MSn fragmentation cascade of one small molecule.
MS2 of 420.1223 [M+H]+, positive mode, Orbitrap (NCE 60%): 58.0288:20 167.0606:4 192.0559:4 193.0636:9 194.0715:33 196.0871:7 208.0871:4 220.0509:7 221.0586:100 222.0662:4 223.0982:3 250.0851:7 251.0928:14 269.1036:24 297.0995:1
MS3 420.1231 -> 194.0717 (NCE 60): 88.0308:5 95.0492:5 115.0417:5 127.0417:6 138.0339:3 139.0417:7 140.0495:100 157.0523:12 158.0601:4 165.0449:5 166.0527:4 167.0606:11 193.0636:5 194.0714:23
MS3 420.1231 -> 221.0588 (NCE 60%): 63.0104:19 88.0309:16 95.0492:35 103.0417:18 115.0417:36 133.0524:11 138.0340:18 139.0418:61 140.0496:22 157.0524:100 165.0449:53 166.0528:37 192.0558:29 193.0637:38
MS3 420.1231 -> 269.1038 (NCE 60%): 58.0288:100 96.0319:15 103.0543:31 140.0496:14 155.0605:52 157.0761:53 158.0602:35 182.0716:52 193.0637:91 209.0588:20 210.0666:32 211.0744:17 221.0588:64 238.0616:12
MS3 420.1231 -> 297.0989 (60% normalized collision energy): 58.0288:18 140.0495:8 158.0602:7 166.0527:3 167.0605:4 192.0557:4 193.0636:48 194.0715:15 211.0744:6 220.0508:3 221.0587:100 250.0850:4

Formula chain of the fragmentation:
C22H19ClN5O2+ -(C10H11ClN2O2)-> C12H8N3+
FORMULA	C22H18ClN5O2
SMILES	CNC(=O)c1ccc(-c2cnc3cnc(C(=O)N(C)c4ccc(Cl)cc4)cn23)cc1
